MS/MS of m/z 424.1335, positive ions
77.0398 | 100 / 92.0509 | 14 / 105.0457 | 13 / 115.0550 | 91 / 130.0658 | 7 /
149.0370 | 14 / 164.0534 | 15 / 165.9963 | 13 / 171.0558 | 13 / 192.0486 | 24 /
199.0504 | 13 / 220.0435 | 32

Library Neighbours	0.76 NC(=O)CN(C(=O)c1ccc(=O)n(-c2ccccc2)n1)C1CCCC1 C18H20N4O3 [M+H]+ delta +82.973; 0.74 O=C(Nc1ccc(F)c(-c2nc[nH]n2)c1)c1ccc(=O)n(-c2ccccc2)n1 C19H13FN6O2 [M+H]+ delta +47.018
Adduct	[M+H]+
Formula	C22H21N3O4S
Fragments	220.0435 C11H10NO2S+, 192.0486 C10H10NOS+, 171.0558 C10H7N2O+, 164.0534 C9H10NS+, 77.0398 C6H5+
Smiles	COC(=O)c1c(NC(=O)c2ccc(=O)n(-c3ccccc3)n2)sc2c1CCCCC2
Name	methyl 2-(6-oxo-1-phenyl-1,6-dihydropyridazine-3-amido)-4H,5H,6H,7H,8H-cyclohepta[b]thiophene-3-carboxylate
Instrument	Bruker timsTOF Pro 2
Collision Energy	60 eV
Ccs	206.0
